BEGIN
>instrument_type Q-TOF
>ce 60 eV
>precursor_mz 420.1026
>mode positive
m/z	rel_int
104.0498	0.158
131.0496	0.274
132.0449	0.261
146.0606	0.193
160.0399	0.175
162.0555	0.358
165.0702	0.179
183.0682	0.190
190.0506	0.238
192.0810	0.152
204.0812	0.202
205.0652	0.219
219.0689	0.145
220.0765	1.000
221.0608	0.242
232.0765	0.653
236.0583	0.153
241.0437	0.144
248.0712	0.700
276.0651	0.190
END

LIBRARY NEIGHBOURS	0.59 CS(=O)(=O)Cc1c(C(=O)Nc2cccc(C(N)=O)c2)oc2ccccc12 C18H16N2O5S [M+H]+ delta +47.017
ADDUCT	[M+H]+
NEUTRAL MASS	419.0940
FORMULA	C22H17N3O4S
FRAGMENTS	248.0712 C16H10NO2+, 232.0765 C16H10NO+, 220.0765 C15H10NO+
RDBE	16
NAME	methyl 3-{3-[(pyrimidin-2-ylsulfanyl)methyl]-1-benzofuran-2-amido}benzoate
SMILES	COC(=O)c1cccc(NC(=O)c2oc3ccccc3c2CSc2ncccn2)c1
